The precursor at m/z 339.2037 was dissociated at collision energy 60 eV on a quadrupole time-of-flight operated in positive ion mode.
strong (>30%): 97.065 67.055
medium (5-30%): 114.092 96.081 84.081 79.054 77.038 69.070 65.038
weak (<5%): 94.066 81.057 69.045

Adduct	[M+H]+
Neutral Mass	338.1954
Precursor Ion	C16H27N4O4+
Fragments	114.092 C6H12NO+, 97.065 C6H9O+, 84.081 C5H10N+, 79.054 C6H7+, 67.055 C5H7+
Formula	C16H26N4O4
Rdbe	6
Groups	methoxy; urea
Smiles	C1CC(CNC(=O)NC(c2nc(C)no2)C2CCOCC2)(OC)C1
